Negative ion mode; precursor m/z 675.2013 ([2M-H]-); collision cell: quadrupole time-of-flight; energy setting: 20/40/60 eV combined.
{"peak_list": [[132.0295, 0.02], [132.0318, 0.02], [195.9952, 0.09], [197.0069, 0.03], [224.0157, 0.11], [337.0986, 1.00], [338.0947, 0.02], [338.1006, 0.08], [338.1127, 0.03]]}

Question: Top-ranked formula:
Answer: C14H18N4O4S
Question: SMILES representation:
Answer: O=c1[nH]c2ccc(S(=O)(=O)N3CC(N4CCC(O)C4)C3)cc2[nH]1
